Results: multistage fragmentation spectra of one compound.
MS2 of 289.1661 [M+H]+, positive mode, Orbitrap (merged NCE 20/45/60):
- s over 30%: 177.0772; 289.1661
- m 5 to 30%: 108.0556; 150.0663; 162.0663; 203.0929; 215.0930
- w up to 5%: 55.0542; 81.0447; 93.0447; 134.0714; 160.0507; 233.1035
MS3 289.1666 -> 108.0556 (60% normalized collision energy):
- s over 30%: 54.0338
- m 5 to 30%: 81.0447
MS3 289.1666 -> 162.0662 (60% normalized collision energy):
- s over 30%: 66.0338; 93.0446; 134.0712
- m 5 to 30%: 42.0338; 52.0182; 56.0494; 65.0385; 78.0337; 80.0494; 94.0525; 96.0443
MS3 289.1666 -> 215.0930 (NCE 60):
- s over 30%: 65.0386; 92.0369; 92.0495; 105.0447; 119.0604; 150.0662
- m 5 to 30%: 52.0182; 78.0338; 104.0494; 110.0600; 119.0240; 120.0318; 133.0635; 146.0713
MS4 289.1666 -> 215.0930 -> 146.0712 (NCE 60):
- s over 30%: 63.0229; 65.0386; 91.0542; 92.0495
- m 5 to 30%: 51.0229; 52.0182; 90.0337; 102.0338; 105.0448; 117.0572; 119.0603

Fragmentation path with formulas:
C15H21N4O2+ -(C7H13NO)-> C8H8N3O+
C15H21N4O2+ -(C4H10O)-> C11H11N4O+
formula: C15H20N4O2
smiles: Cc1nnc2ccc(C(=O)NC3CCOC(C)(C)C3)cn12
